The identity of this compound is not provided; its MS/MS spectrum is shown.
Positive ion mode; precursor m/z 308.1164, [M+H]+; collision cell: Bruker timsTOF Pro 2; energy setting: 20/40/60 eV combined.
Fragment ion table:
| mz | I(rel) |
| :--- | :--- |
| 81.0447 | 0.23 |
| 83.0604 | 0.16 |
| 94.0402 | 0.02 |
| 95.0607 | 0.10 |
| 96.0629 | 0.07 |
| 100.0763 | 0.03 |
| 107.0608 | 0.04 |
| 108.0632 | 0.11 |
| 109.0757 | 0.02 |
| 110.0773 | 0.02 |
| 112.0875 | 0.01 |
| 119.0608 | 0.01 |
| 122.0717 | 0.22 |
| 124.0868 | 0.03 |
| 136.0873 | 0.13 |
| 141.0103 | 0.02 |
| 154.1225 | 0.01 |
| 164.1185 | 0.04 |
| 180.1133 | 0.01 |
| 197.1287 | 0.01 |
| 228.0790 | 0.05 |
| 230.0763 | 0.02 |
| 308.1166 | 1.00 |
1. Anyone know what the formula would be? C15H18ClN3O2
2. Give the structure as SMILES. OC(COc1ccccc1Cl)CN1CCn2cncc2C1
